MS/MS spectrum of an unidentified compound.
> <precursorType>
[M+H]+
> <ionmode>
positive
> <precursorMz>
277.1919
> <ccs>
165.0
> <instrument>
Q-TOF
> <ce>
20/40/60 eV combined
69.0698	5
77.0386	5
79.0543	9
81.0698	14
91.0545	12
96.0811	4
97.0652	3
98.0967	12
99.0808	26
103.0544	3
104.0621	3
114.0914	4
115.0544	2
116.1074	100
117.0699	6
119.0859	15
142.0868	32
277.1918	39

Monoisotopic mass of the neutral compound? 276.1838
Composition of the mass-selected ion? C16H25N2O2+
Interpreted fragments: 142.0868 C7H12NO2+, 116.1074 C6H14NO+, 99.0808 C6H11O+
Can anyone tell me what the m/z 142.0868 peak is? C7H12NO2+
The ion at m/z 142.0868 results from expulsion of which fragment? C9H13N
Which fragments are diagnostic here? 91.0545 = benzyl/tropylium, 77.0386 = phenyl
What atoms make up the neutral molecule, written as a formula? C16H24N2O2
DBE: 6
Groups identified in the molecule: alcohol; urea; benzene ring; pyrrolidine
Inferred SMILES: Cc1cccc(CCNC(=O)N2CCC(CCO)C2)c1
Annotated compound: 3-(2-hydroxyethyl)-N-[2-(3-methylphenyl)ethyl]pyrrolidine-1-carboxamide
